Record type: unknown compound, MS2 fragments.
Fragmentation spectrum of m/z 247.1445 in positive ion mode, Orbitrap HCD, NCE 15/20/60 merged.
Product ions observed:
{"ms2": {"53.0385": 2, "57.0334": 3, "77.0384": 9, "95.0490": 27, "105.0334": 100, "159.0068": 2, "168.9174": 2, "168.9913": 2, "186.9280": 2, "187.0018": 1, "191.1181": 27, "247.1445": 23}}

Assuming [M+H]+, subtracting the adduct gives 247.1445 - 1.0073 = 246.1372 Da for the neutral.
Mass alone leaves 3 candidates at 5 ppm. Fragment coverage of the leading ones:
C7H18N8S -1.2 ppm, 6%
C14H18N2O2 +1.6 ppm, 95%
C11H19FN2O3 -3.0 ppm, 18%
Formula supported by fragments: C14H18N2O2, +1.6 ppm, RDBE 7.
Here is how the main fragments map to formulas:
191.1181 C11H15N2O+, loss of C3H4O
105.0334 C7H5O+, loss of C7H14N2O; benzoyl
95.0490 C6H7O+, loss of C8H12N2O
77.0384 C6H5+, loss of C8H14N2O2; phenyl
57.0334 C3H5O+, loss of C11H14N2O
Fragment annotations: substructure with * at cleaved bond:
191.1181 *N1CCN(C(=O)c2ccccc2)CC1
105.0334 *C(=O)c1ccccc1
77.0384 *c1ccccc1
57.0334 *C(=O)CC
Solution: Sunifiram (C14H18N2O2), SMILES CCC(=O)N1CCN(C(=O)c2ccccc2)CC1.
Class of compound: Benzene and substituted derivatives / Benzoic acids and derivatives
